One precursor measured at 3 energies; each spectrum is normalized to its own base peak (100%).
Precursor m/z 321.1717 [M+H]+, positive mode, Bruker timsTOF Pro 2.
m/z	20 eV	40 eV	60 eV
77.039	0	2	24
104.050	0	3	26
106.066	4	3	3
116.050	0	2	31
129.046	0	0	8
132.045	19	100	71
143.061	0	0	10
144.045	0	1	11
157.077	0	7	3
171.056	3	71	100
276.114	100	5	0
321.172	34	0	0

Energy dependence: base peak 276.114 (C17H14N3O+) at low CE -> 171.056 (C10H7N2O+) at high CE.
- Formula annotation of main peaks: 276.114 C17H14N3O+, 171.056 C10H7N2O+, 144.045 C9H6NO+, 132.045 C8H6NO+, 116.050 C8H6N+, 104.050 C7H6N+, 77.039 C6H5+
- What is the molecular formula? C19H20N4O
- Best-matching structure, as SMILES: CN(C)Cc1ccccc1NC(=O)c1cnn(-c2ccccc2)c1
